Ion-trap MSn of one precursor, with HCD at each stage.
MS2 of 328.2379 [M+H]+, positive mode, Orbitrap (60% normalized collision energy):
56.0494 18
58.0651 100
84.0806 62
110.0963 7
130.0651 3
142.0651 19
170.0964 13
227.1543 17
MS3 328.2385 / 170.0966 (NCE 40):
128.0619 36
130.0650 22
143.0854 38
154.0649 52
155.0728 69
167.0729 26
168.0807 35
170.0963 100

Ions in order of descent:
C20H30N3O+, minus C8H18N2O gives C12H12N+
Question: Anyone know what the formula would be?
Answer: C20H29N3O
Question: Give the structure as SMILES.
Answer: CCC(C)NC(=O)C(C)N1CCC(c2c[nH]c3ccccc23)CC1
